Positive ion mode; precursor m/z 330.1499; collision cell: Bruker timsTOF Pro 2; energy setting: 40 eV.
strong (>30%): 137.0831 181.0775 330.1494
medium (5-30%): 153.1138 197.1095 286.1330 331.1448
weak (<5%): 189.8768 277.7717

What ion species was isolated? [M+H]+
Precursor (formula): C15H20N7S+
Assign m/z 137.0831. C6H9N4+
Anyone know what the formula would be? C15H19N7S
RDBE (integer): 10
Chemical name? 2-methyl-5-(1-{5-methylthieno[2,3-d]pyrimidin-4-yl}piperidin-4-yl)-2,3-dihydro-1H-1,2,4-triazol-3-imine
Suggested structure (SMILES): Cc1csc2ncnc(N3CCC(c4nc(=N)n(C)[nH]4)CC3)c12
